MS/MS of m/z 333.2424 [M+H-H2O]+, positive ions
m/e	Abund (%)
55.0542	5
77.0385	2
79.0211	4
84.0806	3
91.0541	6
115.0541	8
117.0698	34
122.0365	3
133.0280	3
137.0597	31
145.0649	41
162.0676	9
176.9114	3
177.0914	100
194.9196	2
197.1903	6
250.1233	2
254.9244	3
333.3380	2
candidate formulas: C21H34O4 (-0.1 ppm), C14H34N6O2S (-2.0 ppm), C12H28F2N10 (-2.7 ppm), C22H35FS (+3.8 ppm), C14H31FN6O3 (+4.3 ppm); 10 CHNOPSFCl formulas within 5 ppm
formula: C21H34O4
fragments: 197.1903 C13H25O+, 177.0914 C11H13O2+, 162.0676 C10H10O2+, 145.0649 C10H9O+, 137.0597 C8H9O2+, 117.0698 C9H9+, 115.0541 C9H7+, 91.0541 C7H7+
diagnostic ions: 91.0541 = benzyl/tropylium; 77.0385 = phenyl
class: Benzenoids > Phenols > Methoxyphenols
name: 10-Gingerol
smiles: C(CC)CCCCCCC(O)CC(=O)CCc1ccc(O)c(OC)c1
instrument: Orbitrap ID-X
collision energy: merged NCE 15/20/60
